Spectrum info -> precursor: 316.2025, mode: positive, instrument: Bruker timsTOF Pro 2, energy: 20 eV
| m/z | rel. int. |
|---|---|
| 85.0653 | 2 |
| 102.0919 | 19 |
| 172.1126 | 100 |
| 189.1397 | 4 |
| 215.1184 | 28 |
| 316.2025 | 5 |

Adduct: [M+H]+
Neutral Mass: 315.1947
Precursor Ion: C18H26N3O2+
Fragments: 215.1184 C13H15N2O+; 189.1397 C12H17N2+; 172.1126 C12H14N+; 102.0919 C5H12NO+
Formula: C18H25N3O2
Rdbe: 8
Groups: urea, benzene ring, indole
Smiles: c1(C)ccc2c(CCNC(=O)NC3CCOCC3)cn(C)c2c1
